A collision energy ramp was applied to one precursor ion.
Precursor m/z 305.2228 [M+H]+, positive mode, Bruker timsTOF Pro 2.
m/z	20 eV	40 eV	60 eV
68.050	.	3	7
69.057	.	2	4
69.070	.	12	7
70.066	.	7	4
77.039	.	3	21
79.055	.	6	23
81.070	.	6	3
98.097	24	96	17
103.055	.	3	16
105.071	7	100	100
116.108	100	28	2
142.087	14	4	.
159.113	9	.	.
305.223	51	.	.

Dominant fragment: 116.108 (C6H14NO+) at low energy, 105.071 (C8H9+) at high energy.
Assign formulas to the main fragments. 142.087 C7H12NO2+, 116.108 C6H14NO+, 105.071 C8H9+, 103.055 C8H7+, 98.097 C6H12N+, 79.055 C6H7+, 77.039 C6H5+, 69.070 C5H9+
Proposed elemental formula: C18H28N2O2
Give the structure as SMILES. CCC(Cc1ccc(C)cc1)NC(=O)N1CCC(C(C)O)C1
